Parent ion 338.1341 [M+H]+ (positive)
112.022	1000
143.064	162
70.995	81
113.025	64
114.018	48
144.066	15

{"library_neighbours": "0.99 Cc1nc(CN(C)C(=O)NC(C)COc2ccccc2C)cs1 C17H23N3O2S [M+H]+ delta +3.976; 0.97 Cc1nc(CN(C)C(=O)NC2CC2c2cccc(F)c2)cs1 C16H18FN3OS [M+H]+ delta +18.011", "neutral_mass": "337.1260", "formula": "C16H20FN3O2S", "fragments": "143.064 C6H11N2S+; 112.022 C5H6NS+", "smiles": "Cc1nc(CN(C)C(=O)NC(C)COc2ccccc2F)cs1", "name": "1-[1-(2-fluorophenoxy)propan-2-yl]-3-methyl-3-[(2-methyl-1,3-thiazol-4-yl)methyl]urea", "instrument": "Bruker timsTOF Pro 2", "collision_energy": "40 eV", "ccs": "175.1"}
